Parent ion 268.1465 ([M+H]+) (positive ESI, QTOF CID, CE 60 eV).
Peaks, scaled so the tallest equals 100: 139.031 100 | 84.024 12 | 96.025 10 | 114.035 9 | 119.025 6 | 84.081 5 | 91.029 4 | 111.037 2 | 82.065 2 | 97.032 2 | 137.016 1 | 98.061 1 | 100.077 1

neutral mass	267.1383
precursor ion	C13H19FN3O2+
fragments	139.031 C6H4FN2O+, 96.025 C5H3FN+, 91.029 C5H3N2+, 84.081 C5H10N+
formula	C13H18FN3O2
rdbe	6
groups	urea; pyridine; pyrrolidine; aryl fluoride
smiles	CCOCC1CCN(C(=O)Nc2ccncc2F)C1
name	3-(ethoxymethyl)-N-(3-fluoropyridin-4-yl)pyrrolidine-1-carboxamide
